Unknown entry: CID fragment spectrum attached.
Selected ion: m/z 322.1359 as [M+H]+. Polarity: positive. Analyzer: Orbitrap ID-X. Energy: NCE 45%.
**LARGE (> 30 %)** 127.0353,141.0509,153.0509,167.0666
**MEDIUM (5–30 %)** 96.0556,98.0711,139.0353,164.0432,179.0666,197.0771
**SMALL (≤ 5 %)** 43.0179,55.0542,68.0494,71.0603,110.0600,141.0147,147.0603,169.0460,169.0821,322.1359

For [M+H]+ the neutral molecule weighs 322.1359 - 1.0073 = 321.1286.
Taking C16H17F2N3O2 from the 23 candidates at 5 ppm (-0.8 ppm error, RDBE 9).
Consistent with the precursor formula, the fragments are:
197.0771 C11H11F2O+, loss of C5H7N3O
179.0666 C11H9F2+, loss of C5H9N3O2
167.0666 C10H9F2+, loss of C6H9N3O2
153.0509 C9H7F2+, loss of C7H11N3O2
141.0509 C8H7F2+, loss of C8H11N3O2
139.0353 C8H5F2+, loss of C8H13N3O2
127.0353 C7H5F2+, loss of C9H13N3O2
Annotation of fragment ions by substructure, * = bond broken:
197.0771 *C1(c2ccc(F)cc2F)CCOCC1
In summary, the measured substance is Cn1cc(NC(=O)C2(c3ccc(F)cc3F)CCOCC2)cn1, of composition C16H17F2N3O2.
